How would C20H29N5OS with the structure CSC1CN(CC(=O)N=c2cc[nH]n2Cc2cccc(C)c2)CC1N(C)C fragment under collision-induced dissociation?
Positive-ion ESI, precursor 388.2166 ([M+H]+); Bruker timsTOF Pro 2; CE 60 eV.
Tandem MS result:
[77.0389, 11]
[79.0546, 12]
[80.0497, 10]
[82.0653, 5]
[84.0807, 2]
[103.0544, 9]
[105.0701, 100]
CCS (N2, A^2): 191.7
